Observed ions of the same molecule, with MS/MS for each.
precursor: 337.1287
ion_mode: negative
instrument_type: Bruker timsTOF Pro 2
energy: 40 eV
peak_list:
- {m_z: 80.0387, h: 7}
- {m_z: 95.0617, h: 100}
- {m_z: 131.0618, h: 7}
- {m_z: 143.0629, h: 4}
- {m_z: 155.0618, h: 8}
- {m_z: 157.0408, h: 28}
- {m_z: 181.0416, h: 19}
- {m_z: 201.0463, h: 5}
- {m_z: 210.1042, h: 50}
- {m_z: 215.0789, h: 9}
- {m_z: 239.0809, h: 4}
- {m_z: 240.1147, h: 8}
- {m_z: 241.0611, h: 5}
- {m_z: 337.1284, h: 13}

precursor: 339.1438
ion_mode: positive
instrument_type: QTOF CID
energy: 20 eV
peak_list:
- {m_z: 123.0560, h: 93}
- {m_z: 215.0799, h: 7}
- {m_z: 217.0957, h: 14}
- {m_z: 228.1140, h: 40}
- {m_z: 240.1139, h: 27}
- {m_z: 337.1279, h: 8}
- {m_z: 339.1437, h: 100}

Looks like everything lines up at 338.1360 from 337.1287 as [M-H]-, 338.1365 from 339.1438 as [M+H]+ neutral.
1. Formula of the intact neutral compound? C16H17F3N4O
2. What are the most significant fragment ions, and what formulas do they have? from the [M+H]+ precursor, 240.1139 C14H14N3O+; 228.1140 C13H14N3O+; 217.0957 C10H12F3N2+; 215.0799 C10H10F3N2+; 123.0560 C6H7N2O+
3. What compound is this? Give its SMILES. CCc1cc(C(=O)Nc2cccc3c2CN(CC(F)(F)F)C3)[nH]n1
